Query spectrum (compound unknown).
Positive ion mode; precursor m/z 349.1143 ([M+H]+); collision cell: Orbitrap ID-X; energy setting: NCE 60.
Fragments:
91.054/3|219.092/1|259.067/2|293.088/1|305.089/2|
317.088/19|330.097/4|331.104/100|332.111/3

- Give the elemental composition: C21H14F2N2O
- What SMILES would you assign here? Cc1ccccc1-c1c2nccc(-c3ccc(F)cc3F)c2cc[n+]1[O-]
- Substance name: p38 MAPK-IN-1
